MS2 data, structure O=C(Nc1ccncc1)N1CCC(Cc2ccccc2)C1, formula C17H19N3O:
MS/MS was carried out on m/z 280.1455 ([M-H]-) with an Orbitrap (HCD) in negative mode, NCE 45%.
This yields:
s, > 30 %: m/z 119.0245,93.0452
m, 5–30 %: m/z 41.9981,280.1446
